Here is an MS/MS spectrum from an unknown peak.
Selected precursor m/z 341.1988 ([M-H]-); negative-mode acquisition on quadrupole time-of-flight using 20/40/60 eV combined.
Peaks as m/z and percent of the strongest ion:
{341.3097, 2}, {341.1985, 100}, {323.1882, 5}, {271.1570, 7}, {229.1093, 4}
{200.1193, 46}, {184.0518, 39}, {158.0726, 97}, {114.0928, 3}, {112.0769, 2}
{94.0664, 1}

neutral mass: 342.2056
formula: C19H26N4O2
rdbe: 9
smiles: CC(C)n1nc(-c2ccccc2)cc1NC(=O)N(C)CC(O)C1CC1
name: 3-(2-cyclopropyl-2-hydroxyethyl)-3-methyl-1-[3-phenyl-1-(propan-2-yl)-1H-pyrazol-5-yl]urea
